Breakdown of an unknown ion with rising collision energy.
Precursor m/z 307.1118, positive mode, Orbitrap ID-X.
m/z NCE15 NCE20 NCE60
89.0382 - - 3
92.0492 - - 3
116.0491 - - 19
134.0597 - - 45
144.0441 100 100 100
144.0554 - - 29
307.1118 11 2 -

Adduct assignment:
[M+H]+
Annotated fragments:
144.0441 C9H6NO+; 116.0491 C8H6N+
What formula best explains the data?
C15H18N2O3S
Any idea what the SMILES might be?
C(=O)(c1ccc2cc[nH]c2c1)N1CCCC(S(C)(=O)=O)C1
